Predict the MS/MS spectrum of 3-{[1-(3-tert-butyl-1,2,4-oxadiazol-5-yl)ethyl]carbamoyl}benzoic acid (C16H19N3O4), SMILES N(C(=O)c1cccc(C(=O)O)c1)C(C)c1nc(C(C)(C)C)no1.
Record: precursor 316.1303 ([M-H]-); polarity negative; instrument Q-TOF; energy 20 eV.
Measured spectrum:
short [<5%]: 189.0664; 174.0544 [C10H8NO2-]; 120.0456 [C7H6NO-]
medium [5-30%]: 272.1396 [C15H18N3O2-]; 233.0565; 190.0507 [C10H8NO3-]; 146.0610 [C9H8NO-]
tall [>30%]: 316.1294 [C16H18N3O4-]; 215.0692
CCS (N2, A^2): 189.3
